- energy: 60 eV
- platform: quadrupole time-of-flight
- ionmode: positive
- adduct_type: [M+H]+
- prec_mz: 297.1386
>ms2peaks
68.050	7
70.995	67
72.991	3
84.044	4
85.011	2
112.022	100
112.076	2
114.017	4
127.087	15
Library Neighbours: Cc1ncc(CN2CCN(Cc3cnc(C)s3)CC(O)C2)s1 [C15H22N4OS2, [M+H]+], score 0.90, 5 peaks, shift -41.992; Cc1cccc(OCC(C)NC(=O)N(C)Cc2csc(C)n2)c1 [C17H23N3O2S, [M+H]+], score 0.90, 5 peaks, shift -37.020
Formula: C13H20N4O2S
Fragments: 127.087 C6H11N2O+; 112.022 C5H6NS+; 84.044 C4H6NO+; 68.050 C4H6N+
Groups: imide, tertiary amine, urea, thiazole
Smiles: Cc1ncc(CN(C)CCN2C(=O)NC(C)(C)C2=O)s1
